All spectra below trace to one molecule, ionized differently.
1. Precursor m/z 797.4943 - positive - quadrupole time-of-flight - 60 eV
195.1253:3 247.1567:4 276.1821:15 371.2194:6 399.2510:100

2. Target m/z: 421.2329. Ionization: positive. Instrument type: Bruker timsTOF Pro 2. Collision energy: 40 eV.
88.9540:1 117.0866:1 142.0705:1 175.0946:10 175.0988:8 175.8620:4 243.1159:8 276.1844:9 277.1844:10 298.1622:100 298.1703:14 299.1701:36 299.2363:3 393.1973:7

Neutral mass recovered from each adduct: 398.2435 from 797.4943 as [2M+H]+; 398.2437 from 421.2329 as [M+Na]+.
Which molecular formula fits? C21H30N6O2
Label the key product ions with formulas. from the [2M+H]+ precursor, 399.2510 C21H31N6O2+, 371.2194 C19H27N6O2+, 276.1821 C14H22N5O+, 247.1567 C13H19N4O+, 195.1253 C9H15N4O+
Please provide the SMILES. Cc1nc(C(=O)N(C)C)nc(N2CCC(NCc3cc(C4CCC4)on3)C2)c1C
